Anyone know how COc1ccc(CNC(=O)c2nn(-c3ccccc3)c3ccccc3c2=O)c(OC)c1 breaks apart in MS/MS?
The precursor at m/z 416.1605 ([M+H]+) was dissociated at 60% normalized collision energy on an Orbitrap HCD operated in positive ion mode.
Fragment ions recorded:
91.054 150 C7H7+
95.049 39 C6H7O+
121.065 708 C8H9O+
139.075 208 C8H11O2+
149.071 51
151.075 999 C9H11O2+
221.071 39 C14H9N2O+
239.082 20
